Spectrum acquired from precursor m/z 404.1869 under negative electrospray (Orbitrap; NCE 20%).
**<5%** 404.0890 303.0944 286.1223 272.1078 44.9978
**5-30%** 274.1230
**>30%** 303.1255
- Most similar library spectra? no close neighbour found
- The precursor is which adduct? [M-H]-
- What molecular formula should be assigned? C25H27NO4
- Annotate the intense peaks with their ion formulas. 303.1255 C20H17NO2-; 274.1230 C19H16NO-
- Note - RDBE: 13
- Structural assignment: Cc1nc2ccccc2c(-c2ccc3c(c2)CCCO3)c1C(OC(C)(C)C)C(=O)O
